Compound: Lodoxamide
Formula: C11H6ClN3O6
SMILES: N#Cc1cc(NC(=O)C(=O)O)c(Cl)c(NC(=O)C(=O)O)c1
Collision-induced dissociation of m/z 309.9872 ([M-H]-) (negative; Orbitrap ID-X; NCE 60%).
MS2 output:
High: 130.0407 [C7H4N3-],166.0174 [C7H5ClN3-]
Mid: 129.0329 [C7H3N3-]
Low: 89.0141,103.0298
